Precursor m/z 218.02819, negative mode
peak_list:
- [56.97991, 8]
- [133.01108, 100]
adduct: [M-H]-
candidate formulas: C5H8F3NO5 (0.0 ppm), C11H9NO2S (+0.3 ppm), C9H3F2N5 (-0.8 ppm), C6H12F3NS2 (-3.9 ppm); 6 CHNOPSFCl formulas within 5 ppm
formula: C11H9NO2S
instrument: Orbitrap ID-X
collision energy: NCE 60
